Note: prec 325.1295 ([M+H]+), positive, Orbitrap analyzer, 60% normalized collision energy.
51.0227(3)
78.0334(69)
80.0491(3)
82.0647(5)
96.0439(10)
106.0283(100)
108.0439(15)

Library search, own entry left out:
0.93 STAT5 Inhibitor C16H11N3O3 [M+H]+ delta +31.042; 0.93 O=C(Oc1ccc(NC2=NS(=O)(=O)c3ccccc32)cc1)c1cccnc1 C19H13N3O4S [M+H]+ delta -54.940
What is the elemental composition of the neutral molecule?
C17H16N4O3
Which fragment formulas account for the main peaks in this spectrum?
108.0439 C6H6NO+; 106.0283 C6H4NO+; 78.0334 C5H4N+
Canonical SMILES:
O=C(c1cccnc1)N1CCC(c2nnc(-c3ccco3)o2)CC1
